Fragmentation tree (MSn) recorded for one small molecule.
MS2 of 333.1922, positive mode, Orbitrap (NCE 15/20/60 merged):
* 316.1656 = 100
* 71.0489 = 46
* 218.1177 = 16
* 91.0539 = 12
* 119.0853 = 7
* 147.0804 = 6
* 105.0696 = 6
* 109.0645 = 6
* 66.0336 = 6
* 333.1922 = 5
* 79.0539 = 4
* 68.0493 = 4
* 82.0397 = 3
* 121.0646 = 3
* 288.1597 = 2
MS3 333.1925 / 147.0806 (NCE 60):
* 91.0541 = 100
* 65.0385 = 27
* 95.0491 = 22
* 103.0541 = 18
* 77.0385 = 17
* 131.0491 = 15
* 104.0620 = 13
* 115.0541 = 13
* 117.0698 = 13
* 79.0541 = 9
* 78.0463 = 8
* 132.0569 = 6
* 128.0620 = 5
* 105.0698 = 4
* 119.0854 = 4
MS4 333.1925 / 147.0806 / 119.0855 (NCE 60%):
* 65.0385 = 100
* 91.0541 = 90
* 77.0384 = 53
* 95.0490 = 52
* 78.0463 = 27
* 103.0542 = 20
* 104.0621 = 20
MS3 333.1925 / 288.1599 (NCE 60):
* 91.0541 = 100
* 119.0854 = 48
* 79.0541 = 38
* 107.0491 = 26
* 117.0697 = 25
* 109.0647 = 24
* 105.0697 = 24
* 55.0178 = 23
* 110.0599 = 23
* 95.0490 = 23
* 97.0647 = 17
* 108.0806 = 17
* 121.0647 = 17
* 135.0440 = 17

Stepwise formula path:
C17H25N4O3+, minus C7H14N4O2 gives C10H11O+, minus CO gives C9H11+
1. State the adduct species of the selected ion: [M+H]+
2. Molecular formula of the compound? C17H24N4O3
3. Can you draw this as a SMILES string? Cc1ccccc1OCC(O)Cn1cc(C(N)C2CCCO2)nn1
